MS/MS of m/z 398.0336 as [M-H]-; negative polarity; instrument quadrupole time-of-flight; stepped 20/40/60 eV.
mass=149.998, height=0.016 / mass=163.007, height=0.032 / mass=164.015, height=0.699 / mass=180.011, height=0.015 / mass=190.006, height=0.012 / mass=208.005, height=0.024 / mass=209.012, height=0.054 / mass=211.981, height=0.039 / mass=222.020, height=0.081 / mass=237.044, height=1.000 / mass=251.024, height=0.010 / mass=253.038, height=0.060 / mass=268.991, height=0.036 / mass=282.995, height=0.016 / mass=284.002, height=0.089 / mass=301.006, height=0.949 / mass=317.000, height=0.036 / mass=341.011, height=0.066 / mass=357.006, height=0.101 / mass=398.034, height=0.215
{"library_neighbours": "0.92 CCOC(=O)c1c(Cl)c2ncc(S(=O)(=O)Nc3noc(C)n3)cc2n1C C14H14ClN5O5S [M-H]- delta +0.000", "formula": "C14H14ClN5O5S", "rdbe": "10", "name": "ethyl 3-chloro-1-methyl-6-[(4-methyl-1,2,5-oxadiazol-3-yl)sulfamoyl]-1H-pyrrolo[3,2-b]pyridine-2-carboxylate", "smiles": "CCOC(=O)c1c(Cl)c2ncc(S(=O)(=O)Nc3nonc3C)cc2n1C"}
